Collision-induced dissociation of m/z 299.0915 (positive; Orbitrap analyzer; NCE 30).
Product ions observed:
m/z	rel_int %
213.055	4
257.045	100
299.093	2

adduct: [M+H]+
neutral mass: 298.0841
formula: C17H14O5
class: Organoheterocyclic compounds > Benzopyrans > 1-benzopyrans
smiles: CC(C)Oc1ccc2c(=O)c3cc(C(=O)O)ccc3oc2c1
